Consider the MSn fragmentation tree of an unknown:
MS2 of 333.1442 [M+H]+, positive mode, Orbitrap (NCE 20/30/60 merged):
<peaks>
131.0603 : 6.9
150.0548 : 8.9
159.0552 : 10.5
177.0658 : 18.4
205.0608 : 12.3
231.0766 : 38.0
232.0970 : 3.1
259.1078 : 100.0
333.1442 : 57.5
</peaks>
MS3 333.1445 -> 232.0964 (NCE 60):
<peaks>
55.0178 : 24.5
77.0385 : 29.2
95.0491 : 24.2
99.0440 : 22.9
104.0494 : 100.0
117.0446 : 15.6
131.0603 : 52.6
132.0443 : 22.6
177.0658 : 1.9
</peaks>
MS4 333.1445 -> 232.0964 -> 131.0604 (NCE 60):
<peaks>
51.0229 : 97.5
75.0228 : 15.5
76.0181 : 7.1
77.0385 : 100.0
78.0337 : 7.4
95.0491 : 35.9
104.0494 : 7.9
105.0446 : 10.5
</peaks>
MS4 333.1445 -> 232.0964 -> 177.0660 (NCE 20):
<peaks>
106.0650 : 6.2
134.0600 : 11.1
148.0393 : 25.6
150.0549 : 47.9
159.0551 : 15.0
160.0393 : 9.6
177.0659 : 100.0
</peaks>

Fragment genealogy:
C17H21N2O5+ -(C4H7NO2)-> C13H14NO3+
Question: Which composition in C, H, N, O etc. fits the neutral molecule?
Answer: C17H20N2O5
Question: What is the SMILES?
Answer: c1c(C(CC)C(=O)OCC)c(C#N)c(=O)n2c1C1(CC2)OCCO1
